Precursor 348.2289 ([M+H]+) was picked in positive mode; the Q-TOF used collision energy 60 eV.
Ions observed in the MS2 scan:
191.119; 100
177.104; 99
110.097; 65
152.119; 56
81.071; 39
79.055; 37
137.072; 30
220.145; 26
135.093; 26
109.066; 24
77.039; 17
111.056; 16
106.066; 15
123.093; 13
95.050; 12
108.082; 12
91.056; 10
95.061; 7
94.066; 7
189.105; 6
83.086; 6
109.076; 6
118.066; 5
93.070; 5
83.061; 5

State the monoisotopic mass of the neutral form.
347.2209
Deduce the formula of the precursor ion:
C19H30N3O3+
Which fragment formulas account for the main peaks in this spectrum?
191.119 C11H15N2O+; 177.104 C10H13N2O+; 110.097 C7H12N+
Which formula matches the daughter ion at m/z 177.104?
C10H13N2O+
Which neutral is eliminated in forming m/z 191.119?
C8H15NO2
What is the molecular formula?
C19H29N3O3
rdbe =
7
Key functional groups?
amide; alcohol; pyrrolidine
Tentative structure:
CCC(CC)(CO)C(=O)N1CC2CCCC2(c2nnc(C3CC3)o2)C1
